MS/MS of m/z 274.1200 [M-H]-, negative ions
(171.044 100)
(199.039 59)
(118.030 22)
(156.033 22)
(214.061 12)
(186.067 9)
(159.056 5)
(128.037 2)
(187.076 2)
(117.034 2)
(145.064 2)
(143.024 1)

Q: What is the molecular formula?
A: C14H17N3O3
Q: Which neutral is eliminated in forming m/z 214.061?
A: C3H8O
Q: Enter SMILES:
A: COCC(=O)Nc1cc(-c2cccc(OC)c2)nn1C
Q: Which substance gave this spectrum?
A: 2-methoxy-N-[3-(3-methoxyphenyl)-1-methyl-1H-pyrazol-5-yl]acetamide
Q: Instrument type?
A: Bruker timsTOF Pro 2
Q: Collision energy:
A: 60 eV
Q: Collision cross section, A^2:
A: 172.2
